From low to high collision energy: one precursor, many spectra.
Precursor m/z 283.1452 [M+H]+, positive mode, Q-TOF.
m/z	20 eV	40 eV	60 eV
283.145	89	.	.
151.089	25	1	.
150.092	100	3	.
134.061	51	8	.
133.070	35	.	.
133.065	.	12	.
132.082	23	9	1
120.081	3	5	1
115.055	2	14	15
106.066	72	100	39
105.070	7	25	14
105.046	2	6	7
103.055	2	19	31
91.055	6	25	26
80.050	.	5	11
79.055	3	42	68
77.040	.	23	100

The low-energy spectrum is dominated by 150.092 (C9H12NO+), the high-energy spectrum by 77.040 (C6H5+).
Major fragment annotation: 151.089 C8H11N2O+, 150.092 C9H12NO+, 134.061 C8H8NO+, 133.065 C9H9O+, 132.082 C9H10N+, 115.055 C9H7+, 106.066 C7H8N+, 105.070 C8H9+. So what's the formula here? C17H18N2O2. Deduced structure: O=C(NC1(c2ccccc2)COC1)c1[nH]ccc1C1CC1.
